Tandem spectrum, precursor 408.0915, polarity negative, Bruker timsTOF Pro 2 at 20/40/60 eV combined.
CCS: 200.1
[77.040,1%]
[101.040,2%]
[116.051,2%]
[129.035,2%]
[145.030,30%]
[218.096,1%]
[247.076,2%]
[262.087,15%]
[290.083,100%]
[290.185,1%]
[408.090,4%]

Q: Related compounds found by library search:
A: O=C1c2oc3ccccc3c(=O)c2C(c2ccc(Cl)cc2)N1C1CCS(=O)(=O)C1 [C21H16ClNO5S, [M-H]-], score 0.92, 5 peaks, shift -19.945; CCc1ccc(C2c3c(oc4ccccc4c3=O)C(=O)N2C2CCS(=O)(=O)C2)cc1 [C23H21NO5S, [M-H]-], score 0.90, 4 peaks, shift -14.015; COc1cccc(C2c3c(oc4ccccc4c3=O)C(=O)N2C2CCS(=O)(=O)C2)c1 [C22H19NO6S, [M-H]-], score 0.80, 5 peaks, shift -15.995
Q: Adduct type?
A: [M-H]-
Q: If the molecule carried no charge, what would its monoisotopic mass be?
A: 409.0984
Q: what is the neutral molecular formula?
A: C22H19NO5S
Q: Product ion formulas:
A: 290.083 C18H12NO3-, 262.087 C17H12NO2-, 145.030 C9H5O2-
Q: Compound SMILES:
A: Cc1ccc(C2c3c(oc4ccccc4c3=O)C(=O)N2C2CCS(=O)(=O)C2)cc1
